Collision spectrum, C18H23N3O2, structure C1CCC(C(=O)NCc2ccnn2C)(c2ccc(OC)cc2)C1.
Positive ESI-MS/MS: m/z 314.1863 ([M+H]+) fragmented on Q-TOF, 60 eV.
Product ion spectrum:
95.0605,999 (C5H7N2+); 121.0651,747 (C8H9O+); 91.0545,69 (C7H7+); 107.0492,54 (C7H7O+); 83.0603,40 (C4H7N2+); 134.0725,36 (C7H8N3+); 68.0490,33; 175.1125,33 (C12H15O+); 77.0383,30 (C6H5+)
Collision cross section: 180.0
